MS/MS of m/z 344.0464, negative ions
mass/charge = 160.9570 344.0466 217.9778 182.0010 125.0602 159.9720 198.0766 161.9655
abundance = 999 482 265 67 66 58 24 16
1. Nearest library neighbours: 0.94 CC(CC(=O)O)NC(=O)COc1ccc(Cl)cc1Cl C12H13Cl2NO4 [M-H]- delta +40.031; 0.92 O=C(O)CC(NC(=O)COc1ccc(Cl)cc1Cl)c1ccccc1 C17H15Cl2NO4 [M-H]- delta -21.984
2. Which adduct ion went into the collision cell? [M-H]-
3. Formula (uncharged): C15H17Cl2NO4
4. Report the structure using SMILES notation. O=C(COc1cc(Cl)ccc1Cl)NC1CCC(C(=O)O)CC1
5. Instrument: Bruker timsTOF Pro 2
6. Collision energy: 20 eV
7. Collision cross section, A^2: 188.2
